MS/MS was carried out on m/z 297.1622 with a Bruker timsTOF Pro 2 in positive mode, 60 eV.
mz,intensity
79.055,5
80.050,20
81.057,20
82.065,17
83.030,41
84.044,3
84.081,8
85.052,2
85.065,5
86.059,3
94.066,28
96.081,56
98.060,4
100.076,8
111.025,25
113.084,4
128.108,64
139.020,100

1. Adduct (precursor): [M+H]+
2. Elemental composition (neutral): C15H21FN2O3
3. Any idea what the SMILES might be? COC1CC(CN(C)C(=O)c2ccc(F)cc2O)N(C)C1
